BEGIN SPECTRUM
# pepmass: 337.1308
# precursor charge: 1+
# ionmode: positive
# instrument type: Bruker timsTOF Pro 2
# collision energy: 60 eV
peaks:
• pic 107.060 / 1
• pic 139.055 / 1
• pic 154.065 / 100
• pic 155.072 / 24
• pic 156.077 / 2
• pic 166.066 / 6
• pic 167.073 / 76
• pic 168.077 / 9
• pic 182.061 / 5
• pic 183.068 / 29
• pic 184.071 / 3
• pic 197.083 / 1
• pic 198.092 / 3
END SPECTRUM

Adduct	[M+H]+
Formula	C18H16N4O3
Smiles	COc1ccccc1C(NC(=O)c1ccc(=O)[nH]n1)c1ccccn1
